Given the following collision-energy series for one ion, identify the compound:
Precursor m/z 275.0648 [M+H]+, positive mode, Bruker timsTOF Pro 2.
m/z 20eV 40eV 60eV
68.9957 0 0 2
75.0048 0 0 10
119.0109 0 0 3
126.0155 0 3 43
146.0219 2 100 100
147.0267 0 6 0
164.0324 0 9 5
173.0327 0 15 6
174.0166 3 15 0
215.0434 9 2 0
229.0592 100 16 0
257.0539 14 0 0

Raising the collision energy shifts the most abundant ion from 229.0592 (C10H8F3N2O+) to 146.0219 (C6H3F3N+).
Formula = C11H9F3N2O3
Smiles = O=C(NC1(C(=O)O)CC1)c1ccc(C(F)(F)F)cn1
